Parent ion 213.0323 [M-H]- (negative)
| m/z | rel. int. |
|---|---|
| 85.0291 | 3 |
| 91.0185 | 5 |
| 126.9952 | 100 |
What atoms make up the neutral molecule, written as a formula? C10H11ClO3. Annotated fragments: 126.9952 C6H4ClO-; 91.0185 C6H3O-; 85.0291 C4H5O2-. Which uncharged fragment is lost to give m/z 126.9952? C4H6O2. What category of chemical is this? Benzene and substituted derivatives / Phenoxyacetic acid derivatives. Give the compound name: clofibric acid. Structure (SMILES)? CC(C)(Oc1ccc(Cl)cc1)C(=O)O. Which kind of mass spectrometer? Orbitrap ID-X. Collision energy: NCE 60%.
